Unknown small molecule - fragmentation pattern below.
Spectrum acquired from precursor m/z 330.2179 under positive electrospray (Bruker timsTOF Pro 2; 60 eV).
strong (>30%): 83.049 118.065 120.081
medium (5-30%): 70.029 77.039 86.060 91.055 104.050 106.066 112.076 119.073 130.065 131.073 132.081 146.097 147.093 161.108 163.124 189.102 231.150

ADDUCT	[M+H]+
FORMULA	C19H27N3O2
SMILES	CC1CC1C(=O)NCCCC(=O)N1CCN(c2ccccc2)CC1
NAME	2-methyl-N-[4-oxo-4-(4-phenylpiperazin-1-yl)butyl]cyclopropane-1-carboxamide
